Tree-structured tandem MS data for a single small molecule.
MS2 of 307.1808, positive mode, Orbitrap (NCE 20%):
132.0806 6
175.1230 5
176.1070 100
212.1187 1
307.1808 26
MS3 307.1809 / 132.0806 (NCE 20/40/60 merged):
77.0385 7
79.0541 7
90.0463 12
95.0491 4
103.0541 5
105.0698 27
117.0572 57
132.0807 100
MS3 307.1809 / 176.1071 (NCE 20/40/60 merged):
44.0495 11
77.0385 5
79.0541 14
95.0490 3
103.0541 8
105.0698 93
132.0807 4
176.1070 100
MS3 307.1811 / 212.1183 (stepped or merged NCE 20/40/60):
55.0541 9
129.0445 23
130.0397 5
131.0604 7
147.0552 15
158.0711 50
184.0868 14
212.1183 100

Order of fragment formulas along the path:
C20H23N2O+, minus C11H13NO gives C9H10N+
C20H23N2O+, minus C9H9N gives C11H14NO+
1. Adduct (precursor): [M+H]+
2. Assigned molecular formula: C20H22N2O
3. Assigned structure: Cc1cccc(CC(=O)NCCn2c(C)cc3ccccc32)c1
